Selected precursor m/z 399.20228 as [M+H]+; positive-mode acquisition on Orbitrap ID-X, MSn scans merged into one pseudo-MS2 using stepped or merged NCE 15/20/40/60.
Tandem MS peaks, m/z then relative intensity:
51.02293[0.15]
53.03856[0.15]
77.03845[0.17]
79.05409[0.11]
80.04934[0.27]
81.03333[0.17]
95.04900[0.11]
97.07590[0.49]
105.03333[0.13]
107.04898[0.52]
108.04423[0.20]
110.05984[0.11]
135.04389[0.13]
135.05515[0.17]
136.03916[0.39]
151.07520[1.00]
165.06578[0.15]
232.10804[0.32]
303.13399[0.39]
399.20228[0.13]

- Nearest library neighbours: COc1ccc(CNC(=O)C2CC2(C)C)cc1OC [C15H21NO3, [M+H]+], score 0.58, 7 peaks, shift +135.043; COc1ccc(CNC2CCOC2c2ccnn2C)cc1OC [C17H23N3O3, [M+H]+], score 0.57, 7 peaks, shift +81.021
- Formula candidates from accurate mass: C11H24F2N10O4 (0.0 ppm), C17H31FO9 (-0.5 ppm), C21H26N4O4 (-1.0 ppm), C14H31FN6O2S2 (+4.0 ppm), C24H25F3N2 (-5.0 ppm); 44 CHNOPSFCl formulas within 5 ppm
- Proposed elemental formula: C21H26N4O4
- Which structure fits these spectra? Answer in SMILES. COc1ccc(CNC(=O)NCC(c2ccco2)n2nc(C)cc2C)cc1OC
